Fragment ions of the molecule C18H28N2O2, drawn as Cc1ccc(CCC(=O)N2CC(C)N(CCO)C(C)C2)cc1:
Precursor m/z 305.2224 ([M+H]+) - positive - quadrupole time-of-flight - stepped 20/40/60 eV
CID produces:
strong (>30%): 105.0702 [C8H9+] 244.1702 [C16H22NO+] 248.1651 [C15H22NO2+] 305.2229 [C18H29N2O2+]
medium (5-30%): 77.0389 [C6H5+] 79.0543 [C6H7+] 84.0809 [C5H10N+] 98.0968 [C6H12N+] 102.0916 [C5H12NO+] 103.0547 [C8H7+] 119.0859 [C9H11+] 159.1499 [C8H19N2O+]
Ion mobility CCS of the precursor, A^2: 168.6
